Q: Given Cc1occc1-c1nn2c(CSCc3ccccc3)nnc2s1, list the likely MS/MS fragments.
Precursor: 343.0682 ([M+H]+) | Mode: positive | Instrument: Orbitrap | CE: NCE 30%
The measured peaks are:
M/Z       Intensity
===================
343.0682  339
219.0336  949
125.0054  55
91.0540   1000
83.9900   408
